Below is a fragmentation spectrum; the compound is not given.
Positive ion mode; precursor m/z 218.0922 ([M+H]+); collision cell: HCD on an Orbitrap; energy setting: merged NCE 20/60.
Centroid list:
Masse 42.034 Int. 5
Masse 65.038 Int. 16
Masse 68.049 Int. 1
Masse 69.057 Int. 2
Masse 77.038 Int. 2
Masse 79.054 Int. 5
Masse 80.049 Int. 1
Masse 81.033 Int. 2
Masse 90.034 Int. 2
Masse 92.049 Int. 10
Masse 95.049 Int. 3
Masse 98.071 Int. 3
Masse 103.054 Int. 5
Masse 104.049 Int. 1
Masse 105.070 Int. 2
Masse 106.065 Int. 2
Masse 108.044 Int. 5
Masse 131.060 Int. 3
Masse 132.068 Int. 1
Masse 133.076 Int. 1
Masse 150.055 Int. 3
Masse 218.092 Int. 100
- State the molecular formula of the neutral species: C11H11N3O2
- What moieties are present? carboxylic acid; benzene ring
- Identify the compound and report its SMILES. Cc1nc(C)n(-c2ccc(C(=O)O)cc2)n1
